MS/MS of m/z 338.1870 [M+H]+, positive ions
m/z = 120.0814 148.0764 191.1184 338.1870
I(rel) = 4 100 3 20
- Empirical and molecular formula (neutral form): C20H23N3O2
- Composition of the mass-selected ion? C20H24N3O2+
- In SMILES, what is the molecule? CN(C)C(=O)c1ccc2c(c1)CCN2C(=O)CCCc1ccccn1
- Which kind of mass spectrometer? Bruker timsTOF Pro 2
- Collision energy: 20 eV
- CCS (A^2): 191.0
